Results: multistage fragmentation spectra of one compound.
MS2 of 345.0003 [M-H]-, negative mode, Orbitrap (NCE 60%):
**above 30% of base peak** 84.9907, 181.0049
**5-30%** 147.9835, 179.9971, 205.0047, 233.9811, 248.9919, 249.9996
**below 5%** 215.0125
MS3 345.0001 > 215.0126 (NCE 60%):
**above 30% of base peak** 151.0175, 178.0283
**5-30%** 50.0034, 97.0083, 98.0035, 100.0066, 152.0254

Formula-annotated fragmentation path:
C12H5ClF3N4O3- -(C2HF3O3)-> C10H4ClN4-
{"formula": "C12H6ClF3N4O3", "smiles": "O=C(O)c1cnn(-c2nc3cc(OC(F)(F)F)c(Cl)cc3[nH]2)c1"}
